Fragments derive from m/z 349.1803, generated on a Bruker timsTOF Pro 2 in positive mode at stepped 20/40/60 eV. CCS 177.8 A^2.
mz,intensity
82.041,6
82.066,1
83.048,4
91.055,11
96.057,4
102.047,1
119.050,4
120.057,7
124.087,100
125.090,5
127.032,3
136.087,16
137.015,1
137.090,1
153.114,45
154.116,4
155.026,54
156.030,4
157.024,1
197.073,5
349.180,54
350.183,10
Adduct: [M+H]+
Neutral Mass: 348.1717
Fragments: 155.026 C8H8ClO+; 153.114 C7H13N4+; 136.087 C7H10N3+; 124.087 C6H10N3+; 91.055 C7H7+
Formula: C18H25ClN4O
Groups: secondary amine; benzene ring; aryl chloride
Smiles: CC(C)Oc1ccc(C(C)NCc2nnc3n2CCCC3)cc1Cl
